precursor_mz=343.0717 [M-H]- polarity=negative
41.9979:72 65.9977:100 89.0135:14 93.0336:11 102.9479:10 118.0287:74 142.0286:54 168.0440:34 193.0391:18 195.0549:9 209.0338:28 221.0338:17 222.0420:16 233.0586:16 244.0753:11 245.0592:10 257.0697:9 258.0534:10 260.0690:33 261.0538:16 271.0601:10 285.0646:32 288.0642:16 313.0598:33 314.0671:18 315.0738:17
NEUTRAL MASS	344.0797
FORMULA	C20H12N2O4
NEUTRAL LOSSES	CH2O (formaldehyde) to 313.0598
SMILES	N#Cc1c(-c2ccc3c(c2)OCO3)c2c([nH]c1=O)-c1ccccc1OC2
INSTRUMENT	Orbitrap ID-X
COLLISION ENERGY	60% (normalized)
